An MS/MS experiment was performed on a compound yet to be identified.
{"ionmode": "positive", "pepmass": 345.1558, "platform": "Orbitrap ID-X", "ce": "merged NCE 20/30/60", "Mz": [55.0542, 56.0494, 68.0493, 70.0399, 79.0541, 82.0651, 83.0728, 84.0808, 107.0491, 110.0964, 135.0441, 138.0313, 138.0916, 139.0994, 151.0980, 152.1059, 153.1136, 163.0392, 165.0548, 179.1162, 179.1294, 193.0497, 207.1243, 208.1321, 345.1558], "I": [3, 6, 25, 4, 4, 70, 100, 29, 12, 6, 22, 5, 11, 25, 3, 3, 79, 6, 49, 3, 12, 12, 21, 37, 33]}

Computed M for [M+H]+: 345.1558 - 1.0073 = 344.1485
Candidates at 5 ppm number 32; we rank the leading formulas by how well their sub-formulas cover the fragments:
C17H20N4O4 +0.2 ppm, 99%
C14H21FN4O5 -3.1 ppm, 99%
C11H21N8O3P +3.2 ppm, 98%
Rather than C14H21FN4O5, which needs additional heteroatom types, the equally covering C17H20N4O4 is selected (+0.2 ppm, RDBE 10).
Peak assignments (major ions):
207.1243 C10H15N4O+, loss of C7H6O3
165.0548 C9H9O3+, loss of C8H12N4O
153.1136 C7H13N4+, loss of C10H8O4
139.0994 C8H13NO+, loss of C9H8N3O3
135.0441 C8H7O2+, loss of C9H14N4O2
84.0808 C5H10N+, loss of C12H11N3O4; tetrahydropyridinium (piperidine type)
83.0728 C5H9N+, loss of C12H12N3O4
82.0651 C5H8N+, loss of C12H13N3O4
68.0493 C4H6N+, loss of C13H15N3O4
Product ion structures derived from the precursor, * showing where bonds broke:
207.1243 *C(C)C(=O)N1CCC(n2nccn2)CC1
165.0548 *C(C)Oc1ccc2c(c1)OCO2
153.1136 *N1CCC(n2nccn2)CC1
139.0994 *C1CCN(C(=O)C(*)C)CC1
Best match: CC(Oc1ccc2c(c1)OCO2)C(=O)N1CCC(n2nccn2)CC1 [C17H20N4O4]
